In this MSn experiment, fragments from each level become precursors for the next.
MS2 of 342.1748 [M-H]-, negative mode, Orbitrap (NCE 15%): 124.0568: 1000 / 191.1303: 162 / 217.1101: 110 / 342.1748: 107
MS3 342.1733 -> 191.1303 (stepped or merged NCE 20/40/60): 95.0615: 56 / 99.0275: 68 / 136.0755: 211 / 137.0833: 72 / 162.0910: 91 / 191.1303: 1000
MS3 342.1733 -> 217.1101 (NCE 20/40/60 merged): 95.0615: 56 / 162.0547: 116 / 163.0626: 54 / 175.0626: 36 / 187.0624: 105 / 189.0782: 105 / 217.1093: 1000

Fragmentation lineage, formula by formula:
C18H21FN5O- -(C8H6FNO)-> C10H15N4-
C18H21FN5O- -(C7H8FN)-> C11H13N4O-
{"formula": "C18H22FN5O", "smiles": "Cc1ccc(NC(=O)Nc2c(C)nc(N3CCCC3)nc2C)cc1F"}
